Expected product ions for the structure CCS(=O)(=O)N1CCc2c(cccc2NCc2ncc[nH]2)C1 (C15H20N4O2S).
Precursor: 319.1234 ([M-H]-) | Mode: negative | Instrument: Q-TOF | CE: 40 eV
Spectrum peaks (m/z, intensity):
strong (>30%): 63.962 [O2S-] 93.002 [C2H5O2S-]
medium (5-30%): 108.012 [C2H6NO2S-] 239.086 [C11H15N2O2S-]
weak (<5%): 79.983 [H2NO2S-] 239.083 239.093
Collision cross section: 179.6
